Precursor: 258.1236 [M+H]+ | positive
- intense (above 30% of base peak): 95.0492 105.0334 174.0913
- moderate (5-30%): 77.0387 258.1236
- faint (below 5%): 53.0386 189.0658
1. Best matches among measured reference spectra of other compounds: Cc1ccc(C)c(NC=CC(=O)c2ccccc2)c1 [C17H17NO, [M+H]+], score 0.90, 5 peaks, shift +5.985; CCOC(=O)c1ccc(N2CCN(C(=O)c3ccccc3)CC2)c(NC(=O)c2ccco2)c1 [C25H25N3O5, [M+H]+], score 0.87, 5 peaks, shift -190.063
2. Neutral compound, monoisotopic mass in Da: 257.1164
3. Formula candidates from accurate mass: C14H15N3O2 (-0.4 ppm), C7H15N9S (-3.1 ppm), C8H21Cl2N5 (-4.2 ppm), C9H15F4N3O (+4.7 ppm); 9 CHNOPSFCl formulas within 5 ppm
4. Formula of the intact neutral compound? C14H15N3O2
5. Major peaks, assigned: 174.0913 C11H12NO+, 105.0334 C7H5O+, 77.0387 C6H5+
6. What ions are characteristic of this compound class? 105.0334 = benzoyl; 77.0387 = phenyl
7. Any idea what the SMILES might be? Cc1nnc(C2CCCN2C(=O)c2ccccc2)o1
8. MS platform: Orbitrap ID-X
9. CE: merged NCE 15/20/30/60
